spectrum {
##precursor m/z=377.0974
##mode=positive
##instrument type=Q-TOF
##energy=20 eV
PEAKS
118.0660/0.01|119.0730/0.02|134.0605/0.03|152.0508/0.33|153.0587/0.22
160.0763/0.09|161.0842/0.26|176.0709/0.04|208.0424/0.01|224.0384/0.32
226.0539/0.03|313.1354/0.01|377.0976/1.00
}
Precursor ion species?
[M+H]+
Formulas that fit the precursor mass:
C15H24ClF3OS2 (-2.1 ppm), C18H17FN2O4S (+2.2 ppm), C14H13FN8O2S (+9.3 ppm); 161 CHNOPSFCl formulas within 10 ppm
Formula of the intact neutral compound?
C18H17FN2O4S
For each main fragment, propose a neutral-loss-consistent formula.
160.0763 C10H10NO+; 152.0508 C8H7FNO+
Which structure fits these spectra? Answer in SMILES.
CC(=O)N1CCc2cc(S(=O)(=O)N3CCOc4cccc(F)c43)ccc21
Known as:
1-{5-[(5-fluoro-3,4-dihydro-2H-1,4-benzoxazin-4-yl)sulfonyl]-2,3-dihydro-1H-indol-1-yl}ethan-1-one
